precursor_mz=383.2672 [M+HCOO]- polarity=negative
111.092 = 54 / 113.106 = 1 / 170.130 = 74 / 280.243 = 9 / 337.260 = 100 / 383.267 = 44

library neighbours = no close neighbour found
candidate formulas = C15H35FN4O3 (-1.0 ppm), C18H34N4O2 (+2.4 ppm), C13H35ClN8 (+5.0 ppm); 8 CHNOPSFCl formulas within 10 ppm
formula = C18H34N4O2
fragments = 337.260 C18H33N4O2-, 170.130 C8H16N3O-, 111.092 C6H11N2-
smiles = CCC1CCCCC1CNC(=O)N1CCCCC1CNC(=O)NC
name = N-[(2-ethylcyclohexyl)methyl]-2-{[(methylcarbamoyl)amino]methyl}piperidine-1-carboxamide
instrument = Bruker timsTOF Pro 2
collision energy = 20/40/60 eV combined
ccs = 199.1
